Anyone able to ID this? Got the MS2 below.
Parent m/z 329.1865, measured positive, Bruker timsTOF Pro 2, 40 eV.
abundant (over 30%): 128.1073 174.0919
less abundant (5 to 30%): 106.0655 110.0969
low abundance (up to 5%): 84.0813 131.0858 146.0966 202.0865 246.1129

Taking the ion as [M+H]+, the neutral mass is 329.1865 - 1.0073 = 328.1792 Da.
37 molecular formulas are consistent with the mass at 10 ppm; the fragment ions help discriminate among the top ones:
C12H24N8OS -0.5 ppm, 98%
C19H24N2O3 +1.6 ppm, 100%
C9H22F2N8O3 +2.8 ppm, 97%
C13H25N6O2P +4.8 ppm, 98%
C15H20N8O +9.8 ppm, 97%
Tied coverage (C19H24N2O3 / C12H24N8OS). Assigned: C19H24N2O3 | +1.6 ppm | RDBE 9
Subformula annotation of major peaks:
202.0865 C12H12NO2+, loss of C7H13NO
174.0919 C11H12NO+, loss of C8H13NO2
131.0858 C10H11+, loss of C9H14N2O3
128.1073 C7H14NO+, loss of C12H11NO2
110.0969 C7H12N+, loss of C12H13NO3
106.0655 C7H8N+, loss of C12H17NO3
Assign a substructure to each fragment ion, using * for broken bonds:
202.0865 *C(=O)Cc1ccc(N2CCCC2=O)cc1
174.0919 *Cc1ccc(N2CCCC2=O)cc1
128.1073 *N1CCOC2CCCC21
So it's O=C1CCCN1c1ccc(CC(=O)N2CCOC3CCCC32)cc1, which fits C19H24N2O3.
